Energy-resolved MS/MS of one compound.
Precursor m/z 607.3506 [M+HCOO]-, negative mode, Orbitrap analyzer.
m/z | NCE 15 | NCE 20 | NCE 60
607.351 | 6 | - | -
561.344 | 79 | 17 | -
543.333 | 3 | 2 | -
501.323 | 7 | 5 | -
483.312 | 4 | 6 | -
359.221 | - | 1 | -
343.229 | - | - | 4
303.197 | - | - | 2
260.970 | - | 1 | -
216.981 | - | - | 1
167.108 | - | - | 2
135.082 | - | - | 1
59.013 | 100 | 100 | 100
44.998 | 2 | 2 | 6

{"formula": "C32H50O8", "np_class": "Terpenoids / Triterpenoids / Cucurbitane triterpenoids", "smiles": "C1C=C2C(CC(O)C(O)C2(C)C)C2(C)C(=O)CC3(C)C(C(C)(O)C(=O)CCC(C)(C)OC(C)=O)C(O)CC3(C)C12", "name": "Cucurbitacin IIa", "main_family": "Cucurbitaceae"}
